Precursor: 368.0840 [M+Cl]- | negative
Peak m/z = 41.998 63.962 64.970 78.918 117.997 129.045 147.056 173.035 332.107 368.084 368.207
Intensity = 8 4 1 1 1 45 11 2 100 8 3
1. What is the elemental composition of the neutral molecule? C16H19N3O3S
2. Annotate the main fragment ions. 332.107 C16H18N3O3S-, 129.045 C8H5N2-, 63.962 O2S-, 41.998 CNO-
3. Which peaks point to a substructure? 41.998 = cyanate
4. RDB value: 9
5. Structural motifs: amide; sulfone; pyridine
6. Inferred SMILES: CC1(C)CC(NC(=O)c2ccnc3ccncc23)CCS1(=O)=O
7. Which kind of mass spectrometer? Orbitrap ID-X
8. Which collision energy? stepped or merged NCE 15/20/60
